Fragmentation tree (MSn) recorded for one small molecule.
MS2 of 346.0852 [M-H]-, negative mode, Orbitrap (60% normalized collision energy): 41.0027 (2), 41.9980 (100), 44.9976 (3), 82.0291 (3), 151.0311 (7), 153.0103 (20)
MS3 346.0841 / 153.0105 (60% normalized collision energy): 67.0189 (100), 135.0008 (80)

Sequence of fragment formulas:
C18H17ClNO4-, minus C10H11NO3 gives C8H6ClO-
1. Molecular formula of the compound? C18H18ClNO4
2. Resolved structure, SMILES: O=C(O)CC(CNC(=O)OCc1ccccc1)c1ccc(Cl)cc1
